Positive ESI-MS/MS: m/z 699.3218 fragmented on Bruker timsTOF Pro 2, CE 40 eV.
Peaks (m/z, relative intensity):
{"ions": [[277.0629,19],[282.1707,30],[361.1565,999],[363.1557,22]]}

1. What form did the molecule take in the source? [2M+Na]+
2. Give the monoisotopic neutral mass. 338.1664
3. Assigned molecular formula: C17H26N2O3S
4. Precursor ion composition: C34H52N4NaO6S2+
5. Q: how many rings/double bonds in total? 6
